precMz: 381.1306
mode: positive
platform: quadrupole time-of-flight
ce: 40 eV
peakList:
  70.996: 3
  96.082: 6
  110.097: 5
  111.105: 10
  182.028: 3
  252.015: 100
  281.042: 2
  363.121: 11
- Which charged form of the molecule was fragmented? [M+H]+
- How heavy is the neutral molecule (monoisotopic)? 380.1228
- Annotated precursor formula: C18H25N2O3S2+
- Which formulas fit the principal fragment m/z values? 363.121 C18H23N2O2S2+, 252.015 C11H10NO2S2+, 111.105 C7H13N+, 110.097 C7H12N+, 96.082 C6H10N+
- Calculated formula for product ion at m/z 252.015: C11H10NO2S2+
- Which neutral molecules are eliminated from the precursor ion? H2O (water) to 363.121
- What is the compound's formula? C18H24N2O3S2
- Number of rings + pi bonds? 8
- Structural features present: alcohol, tertiary amine, benzene ring, pyrrolidine, thiazole
- Structure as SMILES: CC(C)(O)C1CCCN1Cc1csc(-c2ccc(S(C)(=O)=O)cc2)n1
